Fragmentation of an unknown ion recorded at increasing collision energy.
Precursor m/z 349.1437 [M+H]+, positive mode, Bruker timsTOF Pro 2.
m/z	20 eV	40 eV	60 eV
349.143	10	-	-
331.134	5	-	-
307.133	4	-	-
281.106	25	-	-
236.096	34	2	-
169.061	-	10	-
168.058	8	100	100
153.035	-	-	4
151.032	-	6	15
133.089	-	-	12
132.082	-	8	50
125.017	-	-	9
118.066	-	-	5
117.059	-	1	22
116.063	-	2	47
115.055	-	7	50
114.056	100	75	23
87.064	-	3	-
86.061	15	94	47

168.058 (C9H11ClN+) becomes the base peak at high energy, while 114.056 (C5H8NO2+) holds that role at low energy.
For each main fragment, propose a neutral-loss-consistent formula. 281.106 C14H18ClN2O2+, 236.096 C12H15ClN3+, 168.058 C9H11ClN+, 151.032 C9H8Cl+, 133.089 C9H11N+, 132.082 C9H10N+, 116.063 C9H8+, 115.055 C9H7+
Formula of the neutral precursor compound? C17H21ClN4O2
Proposed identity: N-[1-(2-chlorophenyl)-1-(1H-pyrazol-1-yl)propan-2-yl]-2-(N-methylacetamido)acetamide
Canonical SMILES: CC(=O)N(C)CC(=O)NC(C)C(c1ccccc1Cl)n1cccn1
